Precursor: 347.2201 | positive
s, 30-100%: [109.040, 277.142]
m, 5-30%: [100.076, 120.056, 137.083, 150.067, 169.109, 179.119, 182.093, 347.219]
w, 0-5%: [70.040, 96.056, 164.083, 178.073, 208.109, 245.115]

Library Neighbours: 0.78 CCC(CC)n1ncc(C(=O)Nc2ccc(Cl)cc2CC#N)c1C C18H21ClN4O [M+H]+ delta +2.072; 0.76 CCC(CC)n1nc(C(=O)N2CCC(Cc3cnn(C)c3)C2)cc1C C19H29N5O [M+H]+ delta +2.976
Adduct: [M+H]+
Formula: C17H26N6O2
Smiles: CCC(CC)n1nc(C)cc1C(=O)N1CC(OC)CC1c1ncn[nH]1
Name: 5-[(2S,4R)-4-methoxy-1-[3-methyl-1-(pentan-3-yl)-1H-pyrazole-5-carbonyl]pyrrolidin-2-yl]-1H-1,2,4-triazole
Instrument: Bruker timsTOF Pro 2
Collision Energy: 20/40/60 eV combined
Ccs: 182.8
